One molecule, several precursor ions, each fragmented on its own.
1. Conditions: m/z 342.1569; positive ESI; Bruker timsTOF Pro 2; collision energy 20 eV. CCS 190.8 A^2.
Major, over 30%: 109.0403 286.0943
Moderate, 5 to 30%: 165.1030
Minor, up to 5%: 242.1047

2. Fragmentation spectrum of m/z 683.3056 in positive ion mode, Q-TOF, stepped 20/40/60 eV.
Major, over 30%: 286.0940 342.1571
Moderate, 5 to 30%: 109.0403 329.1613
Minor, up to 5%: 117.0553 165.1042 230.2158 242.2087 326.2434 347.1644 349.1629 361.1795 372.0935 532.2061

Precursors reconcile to 341.1496 from 342.1569 as [M+H]+; 341.1492 from 683.3056 as [2M+H]+.
Formula	C17H19N5O3
Fragments	from the [M+H]+ precursor, 286.0943 C13H12N5O3+; 165.1030 C9H13N2O+; 109.0403 C5H5N2O+
Smiles	Cc1cc(C(=O)Nc2cccc(-c3noc(=O)[nH]3)c2)nn1C(C)(C)C
